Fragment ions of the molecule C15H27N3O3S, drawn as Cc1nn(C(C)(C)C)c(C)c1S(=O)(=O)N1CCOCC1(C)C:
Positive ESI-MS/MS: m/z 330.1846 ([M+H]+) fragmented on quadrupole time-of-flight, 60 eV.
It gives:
95.0612   28 [C5H7N2+] / 96.0684   59 [C5H8N2+] / 97.0763   21 [C5H9N2+] / 111.0556   22 / 141.0121   7 [C5H5N2OS+] / 159.0232   100
161.0386   11 / 175.0404   8
CCS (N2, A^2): 176.7
